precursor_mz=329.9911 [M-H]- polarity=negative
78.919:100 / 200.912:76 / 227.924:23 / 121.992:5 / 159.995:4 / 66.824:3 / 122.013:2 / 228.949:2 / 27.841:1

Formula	C11H14BrN3O2S
Fragments	159.995 C7H2N3S-; 78.919 Br-
Smiles	CC(CO)(CO)CNc1ncc2scc(Br)c2n1
Instrument	Bruker timsTOF Pro 2
Collision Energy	60 eV
Ccs	163.6
